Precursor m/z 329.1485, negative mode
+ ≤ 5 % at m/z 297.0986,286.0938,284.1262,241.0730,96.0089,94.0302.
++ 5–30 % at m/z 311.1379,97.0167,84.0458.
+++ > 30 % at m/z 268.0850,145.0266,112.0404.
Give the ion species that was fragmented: [M-H]-. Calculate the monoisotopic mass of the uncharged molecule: 330.1555. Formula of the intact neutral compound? C16H21F3N2O2. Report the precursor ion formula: C16H20F3N2O2-. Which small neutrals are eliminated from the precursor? H2O (water) to 311.1379. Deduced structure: CC(CC(N)=O)C(=O)NC(c1cccc(C(F)(F)F)c1)C(C)C. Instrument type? Bruker timsTOF Pro 2. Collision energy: 40 eV. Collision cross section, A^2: 176.0.
